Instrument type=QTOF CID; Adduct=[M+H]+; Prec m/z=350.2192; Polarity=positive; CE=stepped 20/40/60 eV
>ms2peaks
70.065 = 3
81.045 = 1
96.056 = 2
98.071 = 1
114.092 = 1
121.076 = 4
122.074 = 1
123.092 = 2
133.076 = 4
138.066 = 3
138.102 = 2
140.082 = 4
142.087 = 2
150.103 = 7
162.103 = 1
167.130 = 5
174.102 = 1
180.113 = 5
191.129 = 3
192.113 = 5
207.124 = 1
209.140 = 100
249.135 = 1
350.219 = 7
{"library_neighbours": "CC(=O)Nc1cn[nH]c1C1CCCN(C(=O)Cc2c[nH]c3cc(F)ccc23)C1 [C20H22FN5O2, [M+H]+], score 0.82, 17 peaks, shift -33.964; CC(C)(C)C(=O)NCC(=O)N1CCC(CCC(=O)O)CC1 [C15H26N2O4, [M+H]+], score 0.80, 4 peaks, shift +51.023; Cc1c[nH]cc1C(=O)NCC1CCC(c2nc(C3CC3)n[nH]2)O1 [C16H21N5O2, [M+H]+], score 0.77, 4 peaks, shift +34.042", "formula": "C17H27N5O3", "fragments": "209.140 C10H17N4O+, 167.130 C8H15N4+, 150.103 C8H12N3+", "smiles": "CC(=O)Nc1c[nH]nc1C1CCCN(C(=O)CNC(=O)C(C)(C)C)C1"}
